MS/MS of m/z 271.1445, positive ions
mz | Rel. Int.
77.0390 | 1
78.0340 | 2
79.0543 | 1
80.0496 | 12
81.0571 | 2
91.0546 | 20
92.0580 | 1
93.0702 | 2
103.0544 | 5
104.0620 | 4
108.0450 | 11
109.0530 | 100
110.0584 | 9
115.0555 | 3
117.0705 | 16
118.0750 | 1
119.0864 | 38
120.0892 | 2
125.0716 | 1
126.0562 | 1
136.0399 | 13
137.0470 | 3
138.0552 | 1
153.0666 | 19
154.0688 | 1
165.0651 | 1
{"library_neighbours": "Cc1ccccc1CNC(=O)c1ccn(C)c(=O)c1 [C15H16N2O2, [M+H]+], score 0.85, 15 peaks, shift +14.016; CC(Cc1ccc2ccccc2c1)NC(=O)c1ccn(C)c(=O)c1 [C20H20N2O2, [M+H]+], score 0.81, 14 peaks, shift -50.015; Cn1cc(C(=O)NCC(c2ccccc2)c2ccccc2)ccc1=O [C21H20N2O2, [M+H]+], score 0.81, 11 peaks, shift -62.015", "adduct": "[M+H]+", "candidate_formulas": "C16H18N2O2 (+1.5 ppm), C10H24Cl2N4 (-2.1 ppm), C14H23O3P (-4.7 ppm), C15H23ClO2 (-5.3 ppm), C10H20F2N2O4 (-7.0 ppm); 20 CHNOPSFCl formulas within 10 ppm", "formula": "C16H18N2O2", "fragments": "153.0666 C7H9N2O2+; 136.0399 C7H6NO2+; 119.0864 C9H11+; 117.0705 C9H9+; 109.0530 C6H7NO+; 108.0450 C6H6NO+; 91.0546 C7H7+; 80.0496 C5H6N+", "smiles": "Cc1ccccc1CCNC(=O)c1ccn(C)c(=O)c1", "instrument": "Bruker timsTOF Pro 2", "collision_energy": "40 eV", "ccs": "163.8"}
